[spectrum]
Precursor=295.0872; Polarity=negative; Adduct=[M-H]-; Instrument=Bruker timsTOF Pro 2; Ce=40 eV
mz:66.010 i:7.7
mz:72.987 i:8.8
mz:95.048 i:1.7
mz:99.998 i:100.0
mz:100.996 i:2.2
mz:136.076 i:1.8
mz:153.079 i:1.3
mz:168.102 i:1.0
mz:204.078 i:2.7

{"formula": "C12H16N4O3S", "name": "3-[1-(5-ethylfuran-2-yl)-2-methoxyethyl]-1-(1,3,4-thiadiazol-2-yl)urea", "smiles": "CCc1ccc(C(COC)NC(=O)Nc2nncs2)o1"}
